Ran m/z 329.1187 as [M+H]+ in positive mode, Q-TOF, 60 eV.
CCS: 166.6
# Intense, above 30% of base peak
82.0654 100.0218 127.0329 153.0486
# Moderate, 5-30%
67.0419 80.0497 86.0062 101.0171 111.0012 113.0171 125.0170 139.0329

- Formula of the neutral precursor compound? C15H16N6OS
- Identify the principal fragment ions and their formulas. 153.0486 C7H9N2S+, 127.0329 C5H7N2S+, 82.0654 C5H8N+
- What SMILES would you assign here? c1ccc(-c2noc(CN3CCN(c4nccs4)CC3)n2)nc1
- Identify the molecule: 1-{[3-(pyridin-2-yl)-1,2,4-oxadiazol-5-yl]methyl}-4-(1,3-thiazol-2-yl)piperazine
